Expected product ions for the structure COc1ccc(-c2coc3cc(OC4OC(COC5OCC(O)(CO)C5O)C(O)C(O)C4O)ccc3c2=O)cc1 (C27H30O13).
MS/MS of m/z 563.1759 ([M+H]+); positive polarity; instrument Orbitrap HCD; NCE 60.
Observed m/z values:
107.0487 2 C7H7O+
118.0411 4 C8H6O+
213.0911 10
226.0627 4 C14H10O3+
237.0547 8 C15H9O3+
253.0497 5 C15H9O4+
254.0574 14 C15H10O4+
269.0810 100 C16H13O4+
